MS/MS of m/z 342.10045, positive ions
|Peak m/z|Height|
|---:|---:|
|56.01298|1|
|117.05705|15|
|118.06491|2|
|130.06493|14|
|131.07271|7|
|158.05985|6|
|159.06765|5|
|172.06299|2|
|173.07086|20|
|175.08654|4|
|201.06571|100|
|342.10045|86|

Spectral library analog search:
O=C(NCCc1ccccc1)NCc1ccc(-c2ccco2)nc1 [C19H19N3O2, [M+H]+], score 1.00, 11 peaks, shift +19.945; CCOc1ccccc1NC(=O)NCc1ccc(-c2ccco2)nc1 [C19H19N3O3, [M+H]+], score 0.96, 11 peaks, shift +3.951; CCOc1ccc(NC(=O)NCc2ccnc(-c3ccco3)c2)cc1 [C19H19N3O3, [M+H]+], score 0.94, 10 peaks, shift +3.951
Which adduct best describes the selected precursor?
[M+H]+
Possible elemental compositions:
C18H16ClN3O2 (+0.2 ppm), C11H15F4N5OS (-0.5 ppm), C11H16ClN9S (-1.8 ppm), C9H20N5O5PS (+2.6 ppm); 36 CHNOPSFCl formulas within 5 ppm
Which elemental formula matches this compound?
C18H16ClN3O2
Precursor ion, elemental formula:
C18H17ClN3O2+
Which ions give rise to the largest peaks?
201.06571 C11H9N2O2+, 173.07086 C10H9N2O+, 131.07271 C9H9N+, 130.06493 C9H8N+, 117.05705 C8H7N+
What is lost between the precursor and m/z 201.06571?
C7H8ClN
Molecular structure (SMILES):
O=C(NCc1ccc(Cl)cc1)NCc1ccc(-c2ccoc2)nc1
Instrument:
Orbitrap ID-X
Energy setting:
NCE 20/45/60 merged
